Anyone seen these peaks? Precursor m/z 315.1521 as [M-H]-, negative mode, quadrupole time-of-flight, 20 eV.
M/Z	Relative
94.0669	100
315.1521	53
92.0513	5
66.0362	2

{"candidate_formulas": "C18H21FN2O2 (+2.1 ppm), C10H20N8O4 (-4.3 ppm), C18H24N2OS (-4.9 ppm); 33 CHNOPSFCl formulas within 10 ppm", "formula": "C18H21FN2O2", "groups": "amide, nitrile, benzene ring, aryl fluoride", "smiles": "N#CC1(C(=O)NCC2CCOC2c2ccc(F)cc2)CCCC1"}
